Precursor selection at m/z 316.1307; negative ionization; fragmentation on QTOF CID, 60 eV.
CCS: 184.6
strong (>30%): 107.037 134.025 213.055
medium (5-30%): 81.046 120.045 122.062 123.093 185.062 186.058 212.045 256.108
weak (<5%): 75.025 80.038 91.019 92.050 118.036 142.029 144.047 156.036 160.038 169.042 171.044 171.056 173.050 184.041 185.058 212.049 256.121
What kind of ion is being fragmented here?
[M-H]-
Identify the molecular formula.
C16H19N3O4
Fragment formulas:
134.025 C7H4NO2-, 107.037 C6H5NO-, 81.046 C4H5N2-
Structure, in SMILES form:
COc1cc(NC(=O)c2cn(C(C)C)nc2C)ccc1C(=O)O
